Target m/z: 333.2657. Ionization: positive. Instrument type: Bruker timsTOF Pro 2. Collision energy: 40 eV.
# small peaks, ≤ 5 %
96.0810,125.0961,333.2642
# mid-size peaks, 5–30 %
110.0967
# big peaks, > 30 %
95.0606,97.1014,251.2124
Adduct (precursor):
[M+H]+
Give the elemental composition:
C19H32N4O
Write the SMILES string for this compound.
CCC1(C(=O)NCCC2CCN(Cc3nccn3C)C2)CCCC1
